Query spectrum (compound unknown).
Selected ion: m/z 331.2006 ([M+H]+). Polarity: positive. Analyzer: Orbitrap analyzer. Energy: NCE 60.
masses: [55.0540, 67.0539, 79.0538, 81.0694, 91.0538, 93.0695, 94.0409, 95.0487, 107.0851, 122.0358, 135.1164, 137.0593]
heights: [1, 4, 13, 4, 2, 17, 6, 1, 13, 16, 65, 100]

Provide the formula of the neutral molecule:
C19H26N2O3
Compound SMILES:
COc1ccc(CNC(=O)NC23CC4CC(CC(C4)C2)C3)cc1O
